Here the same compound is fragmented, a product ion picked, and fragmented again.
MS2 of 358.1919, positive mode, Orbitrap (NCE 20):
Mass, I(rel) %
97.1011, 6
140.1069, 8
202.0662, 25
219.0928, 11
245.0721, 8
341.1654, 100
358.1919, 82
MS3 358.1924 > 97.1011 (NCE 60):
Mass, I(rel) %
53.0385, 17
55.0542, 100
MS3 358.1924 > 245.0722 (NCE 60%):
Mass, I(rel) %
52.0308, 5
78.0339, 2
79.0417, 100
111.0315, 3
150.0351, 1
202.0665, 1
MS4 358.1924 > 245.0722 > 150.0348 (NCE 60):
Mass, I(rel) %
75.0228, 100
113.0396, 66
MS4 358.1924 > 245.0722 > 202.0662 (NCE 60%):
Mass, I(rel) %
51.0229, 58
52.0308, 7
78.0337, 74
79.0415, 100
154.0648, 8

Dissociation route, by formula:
C20H25FN3O2+ -(C13H12FN3O2)-> C7H13+
C20H25FN3O2+ -(C7H15N)-> C13H10FN2O2+ -(C5H5NO)-> C8H5FNO+
C20H25FN3O2+ -(C7H15N)-> C13H10FN2O2+ -(CHNO)-> C12H9FNO+
{"adduct": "[M+H]+", "formula": "C20H24FN3O2", "smiles": "CC1(N)CCCCC1C(=O)NCc1ccc(Oc2cccnc2)c(F)c1"}
